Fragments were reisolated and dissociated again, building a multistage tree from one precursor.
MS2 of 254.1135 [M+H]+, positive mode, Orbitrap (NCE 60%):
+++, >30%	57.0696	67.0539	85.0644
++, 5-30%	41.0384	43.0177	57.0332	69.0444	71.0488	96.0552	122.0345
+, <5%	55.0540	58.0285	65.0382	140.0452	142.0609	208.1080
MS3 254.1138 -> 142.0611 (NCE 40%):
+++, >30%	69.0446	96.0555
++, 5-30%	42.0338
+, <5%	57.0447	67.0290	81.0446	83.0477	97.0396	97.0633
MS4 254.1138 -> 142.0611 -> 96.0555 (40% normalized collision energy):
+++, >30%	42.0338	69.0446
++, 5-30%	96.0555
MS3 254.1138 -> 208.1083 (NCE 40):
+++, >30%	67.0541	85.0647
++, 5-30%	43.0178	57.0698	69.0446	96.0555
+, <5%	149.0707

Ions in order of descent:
C11H16N3O4+ -(C6H8O2)-> C5H8N3O2+ -(CH2O2)-> C4H6N3+
C11H16N3O4+ -(CH2O2)-> C10H14N3O2+
Formula: C11H15N3O4
Smiles: O=C(O)Cn1cc(NC(=O)C2CCCCO2)cn1
